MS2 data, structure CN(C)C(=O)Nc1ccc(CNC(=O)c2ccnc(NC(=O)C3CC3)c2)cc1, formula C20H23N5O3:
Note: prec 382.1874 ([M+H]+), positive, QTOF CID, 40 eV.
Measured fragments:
TALL, 30-100%: m/z 72.045 [C3H6NO+], 132.045 [C8H6NO+], 177.103 [C10H13N2O+]
MEDIUM, 5-30%: m/z 106.065 [C7H8N+], 107.049, 189.066 [C10H9N2O2+], 269.103 [C14H13N4O2+]
SHORT, 0-5%: m/z 138.067 [C6H8N3O+], 150.066 [C7H8N3O+], 165.103 [C9H13N2O+], 319.119 [C18H15N4O2+], 337.130 [C18H17N4O3+]
CCS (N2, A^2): 187.5
